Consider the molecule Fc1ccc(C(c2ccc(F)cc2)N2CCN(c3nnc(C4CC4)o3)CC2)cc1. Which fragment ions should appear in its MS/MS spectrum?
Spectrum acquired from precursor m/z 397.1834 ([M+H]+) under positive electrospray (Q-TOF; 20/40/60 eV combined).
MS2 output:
[183.061] 361
[201.052] 95 C13H7F2+
[203.068] 1000 C13H9F2+
Ion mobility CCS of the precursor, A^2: 203.3
